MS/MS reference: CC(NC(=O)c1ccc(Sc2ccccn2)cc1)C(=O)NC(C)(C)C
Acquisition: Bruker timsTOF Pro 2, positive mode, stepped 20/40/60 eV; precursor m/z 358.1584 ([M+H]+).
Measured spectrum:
115.055:0.035,
154.065:0.041,
185.030:0.037 = C11H7NS+,
186.038:0.479 = C11H8NS+,
188.039:0.039 = C10H8N2S+,
214.033:1.000 = C12H8NOS+,
216.030:0.069,
257.075:0.146 = C14H13N2OS+,
285.070:0.308 = C15H13N2O2S+,
287.068:0.028
Collision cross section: 181.7
